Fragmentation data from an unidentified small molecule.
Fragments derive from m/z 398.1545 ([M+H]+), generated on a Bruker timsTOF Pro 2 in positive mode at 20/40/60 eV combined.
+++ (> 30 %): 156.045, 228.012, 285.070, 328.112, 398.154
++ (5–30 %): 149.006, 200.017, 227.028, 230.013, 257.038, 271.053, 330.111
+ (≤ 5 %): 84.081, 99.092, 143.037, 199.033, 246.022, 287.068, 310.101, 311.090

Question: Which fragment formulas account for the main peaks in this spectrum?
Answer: 328.112 C17H18N3O2S+; 285.070 C15H13N2O2S+; 257.038 C13H9N2O2S+; 228.012 C12H6NO2S+; 200.017 C11H6NOS+
Question: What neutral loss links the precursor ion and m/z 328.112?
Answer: C4H6O
Question: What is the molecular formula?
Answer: C21H23N3O3S
Question: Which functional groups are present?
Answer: amide, benzene ring, furan, thiazole
Question: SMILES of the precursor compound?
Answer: CC(C)C(=O)N1CCCN(C(=O)c2csc(-c3cc4ccccc4o3)n2)CC1
